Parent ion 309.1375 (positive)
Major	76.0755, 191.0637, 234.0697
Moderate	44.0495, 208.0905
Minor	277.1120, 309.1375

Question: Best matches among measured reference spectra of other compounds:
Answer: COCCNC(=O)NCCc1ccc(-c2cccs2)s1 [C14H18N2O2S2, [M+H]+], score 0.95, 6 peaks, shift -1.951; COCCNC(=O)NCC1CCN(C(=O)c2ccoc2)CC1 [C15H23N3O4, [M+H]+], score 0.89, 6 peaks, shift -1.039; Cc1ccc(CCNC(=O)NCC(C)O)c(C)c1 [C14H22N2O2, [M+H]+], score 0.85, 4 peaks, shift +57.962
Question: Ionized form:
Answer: [M+H]+
Question: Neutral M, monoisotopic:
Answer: 308.1307
Question: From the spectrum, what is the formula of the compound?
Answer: C14H20N4O2S
Question: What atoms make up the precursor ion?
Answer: C14H21N4O2S+
Question: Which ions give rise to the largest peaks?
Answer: 277.1120 C13H17N4OS+, 234.0697 C11H12N3OS+, 208.0905 C10H14N3S+, 191.0637 C10H11N2S+, 76.0755 C3H10NO+, 44.0495 C2H6N+
Question: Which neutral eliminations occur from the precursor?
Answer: CH4O (methanol) to 277.1120
Question: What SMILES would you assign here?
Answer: c1nn(C)cc1-c1ccc(CCNC(=O)NCCOC)s1
Question: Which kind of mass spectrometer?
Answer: Orbitrap ID-X
Question: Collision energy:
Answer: 20% (normalized)
